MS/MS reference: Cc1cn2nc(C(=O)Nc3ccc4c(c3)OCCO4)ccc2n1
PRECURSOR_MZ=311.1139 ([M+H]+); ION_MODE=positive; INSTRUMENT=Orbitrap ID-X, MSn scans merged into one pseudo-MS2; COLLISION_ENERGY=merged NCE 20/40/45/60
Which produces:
Major [30-100%] at m/z 134.071 [C7H8N3+]; 150.055 [C8H8NO2+]; 311.114 [C16H15N4O3+].
Moderate [5-30%] at m/z 51.023; 52.018; 56.049; 80.013; 104.049 [C7H6N+]; 106.029 [C6H4NO+].
Minor [0-5%] at m/z 78.034 [C5H4N+]; 94.065 [C6H8N+]; 95.049 [C6H7O+]; 122.060 [C7H8NO+].
